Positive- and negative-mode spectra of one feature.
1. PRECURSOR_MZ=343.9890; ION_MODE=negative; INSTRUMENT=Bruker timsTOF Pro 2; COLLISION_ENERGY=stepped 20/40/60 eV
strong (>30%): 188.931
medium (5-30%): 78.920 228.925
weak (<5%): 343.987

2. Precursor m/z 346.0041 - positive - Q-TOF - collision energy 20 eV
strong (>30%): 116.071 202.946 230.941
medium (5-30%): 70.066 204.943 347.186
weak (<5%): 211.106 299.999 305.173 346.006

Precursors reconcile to 344.9963 from 343.9890 as [M-H]-, 344.9968 from 346.0041 as [M+H]+.
{"formula": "C11H12BrN3O5", "fragments": "from the [M-H]- precursor, 228.925 C6H2BrN2O3-; 188.931 C4H2BrN2O2-; 78.920 Br-", "smiles": "O=C(O)C1CCCN1C(=O)Cn1cc(Br)c(=O)[nH]c1=O", "name": "1-[2-(5-bromo-2,4-dioxo-1,2,3,4-tetrahydropyrimidin-1-yl)acetyl]pyrrolidine-2-carboxylic acid"}
